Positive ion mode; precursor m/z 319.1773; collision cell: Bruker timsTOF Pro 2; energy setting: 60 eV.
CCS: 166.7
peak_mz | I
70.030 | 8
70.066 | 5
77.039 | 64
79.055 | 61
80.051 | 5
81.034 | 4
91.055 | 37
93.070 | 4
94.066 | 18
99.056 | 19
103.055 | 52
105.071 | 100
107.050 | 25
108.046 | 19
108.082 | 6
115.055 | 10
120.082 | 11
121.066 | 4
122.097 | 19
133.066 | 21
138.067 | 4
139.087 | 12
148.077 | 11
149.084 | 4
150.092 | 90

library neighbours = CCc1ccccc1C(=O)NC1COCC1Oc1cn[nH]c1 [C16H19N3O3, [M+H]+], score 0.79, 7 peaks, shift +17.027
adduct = [M+H]+
formula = C16H22N4O3
fragments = 150.092 C9H12NO+, 133.066 C9H9O+, 107.050 C7H7O+, 105.071 C8H9+, 103.055 C8H7+, 91.055 C7H7+, 79.055 C6H7+, 77.039 C6H5+
smiles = COCc1ccc(C2CCCN2C(=O)NCCn2ccnc2)o1
